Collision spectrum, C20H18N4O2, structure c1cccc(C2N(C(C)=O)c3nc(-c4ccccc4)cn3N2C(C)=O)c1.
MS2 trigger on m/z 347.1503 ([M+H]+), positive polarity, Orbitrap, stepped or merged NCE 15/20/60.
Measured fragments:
m/z (Th) | 103.0539 | 106.0650 | 143.0603 | 158.0712 | 159.0790 | 201.0897 | 287.1294 | 305.1398
rel_int | 7 | 7 | 6 | 7 | 100 | 21 | 32 | 70
label | - | C7H8N+ | C9H7N2+ | C9H8N3+ | C9H9N3+ | C11H11N3O+ | C18H15N4+ | C18H17N4O+
